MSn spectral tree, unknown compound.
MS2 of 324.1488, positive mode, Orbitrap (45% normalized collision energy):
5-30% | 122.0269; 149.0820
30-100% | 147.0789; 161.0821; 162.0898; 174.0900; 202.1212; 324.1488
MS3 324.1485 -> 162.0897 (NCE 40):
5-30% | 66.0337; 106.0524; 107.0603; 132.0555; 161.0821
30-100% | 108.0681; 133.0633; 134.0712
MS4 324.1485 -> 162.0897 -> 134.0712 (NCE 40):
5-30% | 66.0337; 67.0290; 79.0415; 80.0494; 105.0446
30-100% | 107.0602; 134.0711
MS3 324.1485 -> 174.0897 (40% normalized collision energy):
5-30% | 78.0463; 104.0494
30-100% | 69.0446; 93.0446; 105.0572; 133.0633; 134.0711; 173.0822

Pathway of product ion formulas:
C14H22N5O2S+ -(C6H12NO2S)-> C8H10N4+ -(CH2N)-> C7H8N3+
C14H22N5O2S+ -(C5H12NO2S)-> C9H10N4+
Adduct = [M+H]+
Formula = C14H21N5O2S
Smiles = Cc1cc(N2CCCC(N(C)S(C)(=O)=O)C2)n2nccc2n1
